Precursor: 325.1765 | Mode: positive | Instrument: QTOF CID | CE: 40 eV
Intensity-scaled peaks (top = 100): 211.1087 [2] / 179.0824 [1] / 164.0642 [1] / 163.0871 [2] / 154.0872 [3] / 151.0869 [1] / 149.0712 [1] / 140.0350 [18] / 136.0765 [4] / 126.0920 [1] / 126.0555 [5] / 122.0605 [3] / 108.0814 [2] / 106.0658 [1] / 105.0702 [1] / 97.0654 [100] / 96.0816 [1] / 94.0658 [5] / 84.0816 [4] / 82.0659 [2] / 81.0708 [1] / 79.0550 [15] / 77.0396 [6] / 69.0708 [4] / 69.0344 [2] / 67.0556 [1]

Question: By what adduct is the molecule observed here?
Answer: [M+H]+
Question: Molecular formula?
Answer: C16H24N2O5
Question: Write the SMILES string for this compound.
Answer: COCc1cc(C(=O)N2CC(C)(C)OC3(CCCOC3)C2)no1
Question: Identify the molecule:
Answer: 4-[5-(methoxymethyl)-1,2-oxazole-3-carbonyl]-2,2-dimethyl-1,8-dioxa-4-azaspiro[5.5]undecane
